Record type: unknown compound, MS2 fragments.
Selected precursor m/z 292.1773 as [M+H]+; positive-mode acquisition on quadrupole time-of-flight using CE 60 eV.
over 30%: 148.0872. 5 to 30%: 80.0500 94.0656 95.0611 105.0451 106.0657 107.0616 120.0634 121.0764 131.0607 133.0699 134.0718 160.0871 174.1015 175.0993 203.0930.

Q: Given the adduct [M+H]+, what is the neutral mass? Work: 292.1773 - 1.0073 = 291.1700 Da.
Entry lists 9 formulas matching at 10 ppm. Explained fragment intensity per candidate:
C14H21N5O2 +1.7 ppm, 98%
C12H26N3O3P -4.0 ppm, 33%
C9H22ClN9 +4.7 ppm, 27%
Best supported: C14H21N5O2, mass error +1.7 ppm, RDBE 7.
Here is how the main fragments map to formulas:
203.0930 C10H11N4O+, loss of C4H11NO
175.0993 C9H11N4+, loss of C5H11NO2
174.1015 C10H12N3+, loss of C4H10N2O2
160.0871 C9H10N3+, loss of C5H12N2O2
148.0872 C8H10N3+, loss of C6H12N2O2
134.0718 C7H8N3+, loss of C7H14N2O2
121.0764 C7H9N2+, loss of C7H13N3O2
107.0616 C6H7N2+, loss of C8H15N3O2
80.0500 C5H6N+, loss of C9H16N4O2
Fragments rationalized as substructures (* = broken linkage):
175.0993 *c1cnc(N2CCN(C)CC2)nc1*
134.0718 *c1ncc2c(n1)CCN(*)C2
So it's COC(=O)N1CCc2nc(N3CCN(C)CC3)ncc2C1, which fits C14H21N5O2.
